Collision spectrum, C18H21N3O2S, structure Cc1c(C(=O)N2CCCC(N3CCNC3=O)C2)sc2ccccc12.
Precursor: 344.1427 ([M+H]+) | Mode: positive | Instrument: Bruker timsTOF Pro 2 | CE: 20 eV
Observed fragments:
152.1190;4 175.0220;100 177.0189;5 196.1088;58 258.0951;2 344.1432;77
